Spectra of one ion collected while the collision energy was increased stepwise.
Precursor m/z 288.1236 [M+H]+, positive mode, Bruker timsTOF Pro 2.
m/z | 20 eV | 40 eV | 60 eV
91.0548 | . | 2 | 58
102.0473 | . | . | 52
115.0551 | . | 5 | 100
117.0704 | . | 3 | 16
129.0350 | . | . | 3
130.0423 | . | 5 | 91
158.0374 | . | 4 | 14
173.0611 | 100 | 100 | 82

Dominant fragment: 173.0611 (C11H9O2+) at low energy, 115.0551 (C9H7+) at high energy.
Give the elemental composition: C16H17NO4
SMILES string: CCc1ccc2occ(C(=O)NC3CC(C)OC3=O)c2c1
